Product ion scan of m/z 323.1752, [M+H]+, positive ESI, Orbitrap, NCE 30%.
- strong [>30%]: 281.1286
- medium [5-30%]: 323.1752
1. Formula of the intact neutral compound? C20H22N2O2
2. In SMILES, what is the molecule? CCCCCCNC(=O)c1cc(-c2ccco2)nc2ccccc12
